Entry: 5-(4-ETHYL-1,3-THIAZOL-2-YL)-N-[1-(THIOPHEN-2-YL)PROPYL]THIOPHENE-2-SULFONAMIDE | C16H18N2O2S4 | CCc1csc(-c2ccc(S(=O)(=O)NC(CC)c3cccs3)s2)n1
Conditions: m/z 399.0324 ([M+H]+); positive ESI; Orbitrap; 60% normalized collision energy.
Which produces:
85.011,7(C4H5S+)  97.011,8(C5H5S+)  182.009,6(C8H8NS2+)  194.009,100(C9H8NS2+)  195.017,63(C9H9NS2+)  196.025,9(C9H10NS2+)  210.004,13  274.998,25(C9H11N2O2S3+)
